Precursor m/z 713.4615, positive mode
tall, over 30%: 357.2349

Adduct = [2M+H]+
Formula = C19H30F2N2O2
Rdbe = 5
Instrument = Bruker timsTOF Pro 2
Collision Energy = 20 eV
Ccs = 259.0
